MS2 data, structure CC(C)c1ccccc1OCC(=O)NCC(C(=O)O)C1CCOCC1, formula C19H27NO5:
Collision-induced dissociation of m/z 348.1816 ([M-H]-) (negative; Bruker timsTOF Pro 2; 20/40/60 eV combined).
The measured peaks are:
peak_mz: [134.0973,135.0812,172.0979,192.1033,348.1825]
RelativeIntensity: [316,540,44,354,1000]
ann: ["C9H12N-","C9H11O-","C8H14NO3-","C11H14NO2-","C19H26NO5-"]
Collision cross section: 186.2
